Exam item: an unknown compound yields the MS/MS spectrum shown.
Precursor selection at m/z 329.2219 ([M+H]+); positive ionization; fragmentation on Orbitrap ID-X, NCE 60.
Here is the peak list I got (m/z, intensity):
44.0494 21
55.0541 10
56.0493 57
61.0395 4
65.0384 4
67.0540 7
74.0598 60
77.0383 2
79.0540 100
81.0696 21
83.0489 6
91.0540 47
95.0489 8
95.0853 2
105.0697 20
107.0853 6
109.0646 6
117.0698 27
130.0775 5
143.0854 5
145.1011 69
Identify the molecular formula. C20H28N2O2. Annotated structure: CC1(C)CC(NC(=O)NC2CCOC(C3CC3)C2)c2ccccc21.
